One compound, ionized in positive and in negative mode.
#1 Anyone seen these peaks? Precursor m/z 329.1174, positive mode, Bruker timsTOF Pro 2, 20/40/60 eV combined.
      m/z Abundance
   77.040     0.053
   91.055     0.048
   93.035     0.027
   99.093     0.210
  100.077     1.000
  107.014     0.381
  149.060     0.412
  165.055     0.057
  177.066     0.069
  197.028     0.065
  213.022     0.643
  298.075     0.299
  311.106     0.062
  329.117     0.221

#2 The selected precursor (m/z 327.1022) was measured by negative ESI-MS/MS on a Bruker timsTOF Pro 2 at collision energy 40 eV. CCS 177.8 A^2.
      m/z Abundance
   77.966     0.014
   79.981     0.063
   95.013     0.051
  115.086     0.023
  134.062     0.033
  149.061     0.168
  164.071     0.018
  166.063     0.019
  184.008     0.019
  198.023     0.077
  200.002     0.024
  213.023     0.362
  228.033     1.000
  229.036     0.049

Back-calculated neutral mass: 328.1101 from 329.1174 as [M+H]+, 328.1095 from 327.1022 as [M-H]-.
FORMULA	C14H20N2O5S
FRAGMENTS	from the [M+H]+ precursor, 298.075 C13H16NO5S+, 213.022 C9H9O4S+, 149.060 C9H9O2+, 107.014 C6H3O2+, 100.077 C5H10NO+
NAME	4-(3,4-dihydro-2H-1,5-benzodioxepine-7-sulfonamido)-N-methylbutanamide
SMILES	N(C)C(=O)CCCNS(=O)(=O)c1ccc2c(c1)OCCCO2
